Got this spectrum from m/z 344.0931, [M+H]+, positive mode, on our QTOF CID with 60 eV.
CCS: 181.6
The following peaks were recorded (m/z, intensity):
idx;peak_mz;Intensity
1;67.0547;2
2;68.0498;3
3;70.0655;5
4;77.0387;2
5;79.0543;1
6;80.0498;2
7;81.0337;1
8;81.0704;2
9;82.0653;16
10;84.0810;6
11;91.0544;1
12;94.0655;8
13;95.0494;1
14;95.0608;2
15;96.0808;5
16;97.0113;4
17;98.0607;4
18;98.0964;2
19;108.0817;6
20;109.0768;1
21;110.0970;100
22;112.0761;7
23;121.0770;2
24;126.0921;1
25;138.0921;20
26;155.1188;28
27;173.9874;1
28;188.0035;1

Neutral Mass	343.0854
Formula	C15H19Cl2N3O2
Rdbe	7
Smiles	C1CCN(C(C)C(=O)Nc2cc(Cl)ccc2Cl)CC1C(N)=O
Name	1-{1-[(2,5-dichlorophenyl)carbamoyl]ethyl}piperidine-3-carboxamide
